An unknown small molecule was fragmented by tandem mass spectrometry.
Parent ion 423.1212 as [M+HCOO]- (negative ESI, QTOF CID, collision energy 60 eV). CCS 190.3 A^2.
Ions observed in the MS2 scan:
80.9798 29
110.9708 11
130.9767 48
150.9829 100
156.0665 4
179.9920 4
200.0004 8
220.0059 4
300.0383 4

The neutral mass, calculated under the [M+HCOO]- assumption, is 423.1212 - 44.9982 = 378.1230 Da.
Taking C16H21F3N2O3S from the 138 candidates at 10 ppm (+1.3 ppm error, RDBE 6).
Can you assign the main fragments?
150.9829 C5H2F3S-, loss of C12H20N2O5
130.9767 C5HF2S-, loss of C12H21FN2O5
110.9708 C5FS-, loss of C12H22F2N2O5
80.9798 C4HS-, loss of C13H21F3N2O5
Suggested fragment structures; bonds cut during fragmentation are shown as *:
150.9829 *c1cscc1C(F)(F)F
80.9798 *c1cscc1*
Name: N-[(2S)-4-methyl-1-(morpholin-4-yl)-1-oxopentan-2-yl]-4-(trifluoromethyl)thiophene-3-carboxamide; Formula: C16H21F3N2O3S; SMILES: CC(C)CC(NC(=O)c1cscc1C(F)(F)F)C(=O)N1CCOCC1
